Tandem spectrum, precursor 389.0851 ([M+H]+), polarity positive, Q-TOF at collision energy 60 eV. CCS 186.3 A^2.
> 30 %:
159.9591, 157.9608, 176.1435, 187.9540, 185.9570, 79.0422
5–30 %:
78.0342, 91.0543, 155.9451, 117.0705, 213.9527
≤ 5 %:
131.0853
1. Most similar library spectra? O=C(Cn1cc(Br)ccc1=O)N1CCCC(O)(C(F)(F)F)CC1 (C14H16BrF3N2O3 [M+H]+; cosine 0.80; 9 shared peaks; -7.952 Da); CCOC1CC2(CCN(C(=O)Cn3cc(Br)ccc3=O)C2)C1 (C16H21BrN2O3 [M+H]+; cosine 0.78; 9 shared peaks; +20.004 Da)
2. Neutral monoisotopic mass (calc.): 388.0786
3. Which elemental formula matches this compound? C19H21BrN2O2
4. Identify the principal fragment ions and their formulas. 185.9570 C6H5BrNO+, 176.1435 C12H18N+, 157.9608 C5H5BrN+, 79.0422 C5H5N+, 78.0342 C5H4N+
5. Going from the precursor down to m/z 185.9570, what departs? C13H17NO
6. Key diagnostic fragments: 91.0543 = benzyl/tropylium
7. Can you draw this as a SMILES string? O=C(Cn1cc(Br)ccc1=O)N1CCC(Cc2ccccc2)CC1
